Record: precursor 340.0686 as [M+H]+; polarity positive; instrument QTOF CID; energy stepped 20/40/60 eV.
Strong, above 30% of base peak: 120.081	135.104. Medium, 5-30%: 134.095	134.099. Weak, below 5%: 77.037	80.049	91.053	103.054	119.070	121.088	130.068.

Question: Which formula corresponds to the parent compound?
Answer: C15H17NO4S2
Question: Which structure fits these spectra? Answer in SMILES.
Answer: c1cc(C)c(N(C)S(=O)(=O)c2cc(C)c(C(=O)O)s2)cc1C
Question: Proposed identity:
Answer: 5-[(2,5-dimethylphenyl)(methyl)sulfamoyl]-3-methylthiophene-2-carboxylic acid
